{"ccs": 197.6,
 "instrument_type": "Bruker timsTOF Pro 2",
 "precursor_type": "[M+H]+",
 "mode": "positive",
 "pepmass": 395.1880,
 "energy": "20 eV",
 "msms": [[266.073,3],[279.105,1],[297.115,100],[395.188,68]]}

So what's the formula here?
C22H23FN4O2
Annotated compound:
1-(4-fluorophenyl)-N-methyl-5-phenyl-N-[(1r,4r)-4-hydroxycyclohexyl]-1H-1,2,4-triazole-3-carboxamide
What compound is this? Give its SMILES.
CN(C(=O)c1nc(-c2ccccc2)n(-c2ccc(F)cc2)n1)C1CCC(O)CC1
